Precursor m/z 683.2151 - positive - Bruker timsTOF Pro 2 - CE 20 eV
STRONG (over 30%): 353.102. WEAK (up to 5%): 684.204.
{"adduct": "[2M+Na]+", "neutral_mass": "330.1128", "formula": "C16H15FN4O3"}
